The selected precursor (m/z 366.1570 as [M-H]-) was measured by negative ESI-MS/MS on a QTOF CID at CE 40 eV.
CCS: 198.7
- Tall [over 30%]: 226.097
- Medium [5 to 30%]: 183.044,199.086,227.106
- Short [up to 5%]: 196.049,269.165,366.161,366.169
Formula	C19H21N5O3
Smiles	CC(=O)NC1CN(C(=O)c2cc(-c3ccco3)nc3c2cnn3C(C)C)C1
Name	N-{1-[6-(furan-2-yl)-1-(propan-2-yl)-1H-pyrazolo[3,4-b]pyridine-4-carbonyl]azetidin-3-yl}acetamide
